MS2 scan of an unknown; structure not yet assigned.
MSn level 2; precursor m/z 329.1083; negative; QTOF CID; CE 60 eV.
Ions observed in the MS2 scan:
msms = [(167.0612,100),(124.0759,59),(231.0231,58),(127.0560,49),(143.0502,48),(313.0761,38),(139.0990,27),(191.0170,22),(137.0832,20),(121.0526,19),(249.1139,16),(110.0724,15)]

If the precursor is [M-H]-, then M = 329.1083 + 1.0073 = 330.1156 Da.
Exam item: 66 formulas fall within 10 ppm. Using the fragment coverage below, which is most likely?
C14H12F2N8 +0.8 ppm, 97%
C16H18N4O2S +1.6 ppm, 100%
C11H13F3N8O -2.6 ppm, 88%
C21H15FN2O -3.8 ppm, 84%
C9H21ClFN6O2P +5.9 ppm, 95%
Taking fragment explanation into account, C16H18N4O2S ranks highest (+1.6 ppm; RDBE 10).
Fragments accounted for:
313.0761 C15H13N4O2S-, loss of CH4
191.0170 C10H7O2S-, loss of C6H10N4
139.0990 C6H11N4-, loss of C10H6O2S
137.0832 C6H9N4-, loss of C10H8O2S
127.0560 C10H7-, loss of C6H10N4O2S
The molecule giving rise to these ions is CC(C)c1nc(NS(=O)(=O)c2ccc3ccccc3c2)n(C)n1 (C16H18N4O2S).
Similar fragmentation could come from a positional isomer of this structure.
